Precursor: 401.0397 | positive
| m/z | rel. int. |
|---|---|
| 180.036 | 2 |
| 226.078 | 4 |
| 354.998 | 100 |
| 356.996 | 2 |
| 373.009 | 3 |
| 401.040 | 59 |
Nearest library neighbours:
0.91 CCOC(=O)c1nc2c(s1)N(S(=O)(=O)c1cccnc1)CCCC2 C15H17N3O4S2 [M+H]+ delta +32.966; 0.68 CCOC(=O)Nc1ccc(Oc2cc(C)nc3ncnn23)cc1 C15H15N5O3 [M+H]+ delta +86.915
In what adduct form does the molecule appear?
[M+H]+
Computed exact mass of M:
400.0318
Best-fit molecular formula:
C16H17ClN2O4S2
For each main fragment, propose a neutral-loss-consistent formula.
354.998 C14H12ClN2O3S2+; 226.078 C10H14N2O2S+
What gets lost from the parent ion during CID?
C2H6O (ethanol) to 354.998
Putative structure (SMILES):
CCOC(=O)c1nc2c(s1)N(S(=O)(=O)c1cccc(Cl)c1)CCCC2
Which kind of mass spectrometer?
Bruker timsTOF Pro 2
Which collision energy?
20 eV
Collision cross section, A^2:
187.4
